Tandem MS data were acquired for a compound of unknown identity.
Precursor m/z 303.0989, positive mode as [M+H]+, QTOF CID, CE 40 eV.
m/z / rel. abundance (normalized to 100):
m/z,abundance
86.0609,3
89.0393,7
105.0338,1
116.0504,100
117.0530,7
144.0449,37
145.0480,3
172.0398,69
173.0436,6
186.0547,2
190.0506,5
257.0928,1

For [M+H]+ the neutral molecule weighs 303.0989 - 1.0073 = 302.0916.
Accurate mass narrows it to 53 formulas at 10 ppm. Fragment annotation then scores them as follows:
C16H10N6O 0.0 ppm, 96%
C8H11F5N6O +0.6 ppm, 96%
C13H11FN6O2 -3.7 ppm, 97%
C15H14N2O5 +4.5 ppm, 100%
Result: C15H14N2O5 explains the most MS/MS signal at +4.5 ppm, RDBE 10.
Given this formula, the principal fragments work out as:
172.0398 C10H6NO2+, loss of C5H9NO3
144.0449 C9H6NO+, loss of C6H9NO4
116.0504 C8H6N+, loss of C7H9NO5
86.0609 C4H8NO+, loss of C11H7NO4
Everything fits O=C(O)C1CN(C(=O)c2coc(-c3ccccc3)n2)CCO1, a C15H14N2O5 molecule.
